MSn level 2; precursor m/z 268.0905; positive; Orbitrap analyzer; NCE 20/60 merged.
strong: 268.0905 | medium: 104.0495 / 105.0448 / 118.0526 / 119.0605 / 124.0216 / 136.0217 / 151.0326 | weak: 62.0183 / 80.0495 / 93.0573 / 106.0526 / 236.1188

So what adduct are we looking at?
[M+H]+
Chemical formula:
C15H13N3S
Structure, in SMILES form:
Cc1cccc(Nc2nc(-c3ccncc3)cs2)c1
